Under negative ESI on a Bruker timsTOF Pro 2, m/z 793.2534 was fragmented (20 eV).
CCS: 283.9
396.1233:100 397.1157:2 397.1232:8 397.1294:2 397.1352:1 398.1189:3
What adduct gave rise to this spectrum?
[2M-H]-
Neutral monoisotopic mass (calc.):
397.1306
Best-fit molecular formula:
C20H20ClN5O2
Which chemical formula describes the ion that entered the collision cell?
C40H39Cl2N10O4-
What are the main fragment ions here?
396.1233 C20H19ClN5O2-
Q: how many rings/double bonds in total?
13
